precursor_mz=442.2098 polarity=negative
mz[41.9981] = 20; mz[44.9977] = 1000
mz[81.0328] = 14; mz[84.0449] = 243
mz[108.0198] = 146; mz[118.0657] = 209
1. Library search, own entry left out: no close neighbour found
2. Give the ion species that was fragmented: [M+HCOO]-
3. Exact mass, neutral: 397.2114
4. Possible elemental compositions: C12H29FN9O3P (+0.2 ppm), C21H27N5O3 (+0.5 ppm), C18H34ClF2N3S (-3.5 ppm); 27 CHNOPSFCl formulas within 5 ppm
5. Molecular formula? C21H27N5O3
6. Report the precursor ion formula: C22H28N5O5-
7. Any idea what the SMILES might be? O=C(Nc1cnn(CC2CCCO2)c1)NC(CN1CCCC1=O)c1ccccc1
8. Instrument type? Orbitrap ID-X
9. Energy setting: NCE 60
